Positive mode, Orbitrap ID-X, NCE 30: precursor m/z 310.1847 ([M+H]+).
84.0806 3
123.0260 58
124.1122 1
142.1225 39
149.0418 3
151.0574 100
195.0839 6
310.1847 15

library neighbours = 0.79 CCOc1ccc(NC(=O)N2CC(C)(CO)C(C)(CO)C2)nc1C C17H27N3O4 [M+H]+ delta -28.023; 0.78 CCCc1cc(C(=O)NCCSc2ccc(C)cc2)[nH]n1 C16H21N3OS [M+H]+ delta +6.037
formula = C17H27NO2S
precursor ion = C17H28NO2S+
fragments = 195.0839 C11H15OS+, 151.0574 C9H11S+, 142.1225 C8H16NO+, 123.0260 C7H7S+
groups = tertiary amine; thioether; benzene ring; morpholine
smiles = O1C(C)CN(CCOCCSc2ccc(C)cc2)CC1C
